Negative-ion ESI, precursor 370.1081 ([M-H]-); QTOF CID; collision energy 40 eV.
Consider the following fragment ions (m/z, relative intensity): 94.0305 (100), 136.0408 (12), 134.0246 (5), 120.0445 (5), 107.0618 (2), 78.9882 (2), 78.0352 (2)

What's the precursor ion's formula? C15H20N3O6S-. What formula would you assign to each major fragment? 136.0408 C7H6NO2-; 134.0246 C7H4NO2-; 94.0305 C5H4NO-. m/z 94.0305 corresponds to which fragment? C5H4NO-. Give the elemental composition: C15H21N3O6S. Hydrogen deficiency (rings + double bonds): 7. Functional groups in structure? carboxylic acid, amide, sulfonamide, pyridine, piperidine. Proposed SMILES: CS(=O)(=O)N1CCC(N(CC(=O)O)C(=O)COc2cccnc2)CC1.
